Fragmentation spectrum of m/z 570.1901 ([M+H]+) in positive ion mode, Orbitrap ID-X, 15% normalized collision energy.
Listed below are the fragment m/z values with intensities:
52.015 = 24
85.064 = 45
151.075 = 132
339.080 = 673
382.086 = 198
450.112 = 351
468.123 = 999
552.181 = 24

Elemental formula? C28H31N3O8S. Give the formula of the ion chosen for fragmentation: C28H32N3O8S+. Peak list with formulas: 468.123 C23H22N3O6S+; 450.112 C23H20N3O5S+; 151.075 C9H11O2+; 85.064 C5H9O+. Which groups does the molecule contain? carboxylic acid; methoxy; benzene ring; thiophene; pyrimidine. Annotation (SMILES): c1(-c2ncco2)sc2c(c1C)c(=O)n(C(C)(C)C(=O)O)c(=O)n2CC(OC1CCOCC1)c1ccccc1OC. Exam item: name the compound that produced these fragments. Firsocostat.
